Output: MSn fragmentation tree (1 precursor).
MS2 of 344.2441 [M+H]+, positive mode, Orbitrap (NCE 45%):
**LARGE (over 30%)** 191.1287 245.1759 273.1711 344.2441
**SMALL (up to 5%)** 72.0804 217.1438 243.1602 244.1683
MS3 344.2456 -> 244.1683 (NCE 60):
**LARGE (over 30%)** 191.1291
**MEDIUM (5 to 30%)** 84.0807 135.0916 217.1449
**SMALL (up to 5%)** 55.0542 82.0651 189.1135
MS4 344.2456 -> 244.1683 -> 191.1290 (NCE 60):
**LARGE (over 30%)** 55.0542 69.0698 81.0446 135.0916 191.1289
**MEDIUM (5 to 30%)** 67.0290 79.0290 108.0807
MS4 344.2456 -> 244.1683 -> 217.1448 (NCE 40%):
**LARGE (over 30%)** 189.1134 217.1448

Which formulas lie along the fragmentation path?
C19H30N5O+ -(C5H10NO)-> C14H20N4+ -(C4H5)-> C10H15N4+
C19H30N5O+ -(C5H10NO)-> C14H20N4+ -(C2H3)-> C12H17N4+
Formula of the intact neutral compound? C19H29N5O
Elucidated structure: O=C(C1CCN(c2cc(N3CCCCC3)ncn2)CC1)N1CCCC1
